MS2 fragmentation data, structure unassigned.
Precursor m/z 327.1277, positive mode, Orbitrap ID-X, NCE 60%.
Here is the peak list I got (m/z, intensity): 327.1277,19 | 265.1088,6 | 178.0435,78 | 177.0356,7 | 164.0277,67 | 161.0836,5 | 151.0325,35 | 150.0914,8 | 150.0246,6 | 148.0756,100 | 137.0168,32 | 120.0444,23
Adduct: [M+H]+
Formula: C17H18N4OS
Smiles: COc1cccc(N2CCN(c3nc4cnccc4s3)CC2)c1
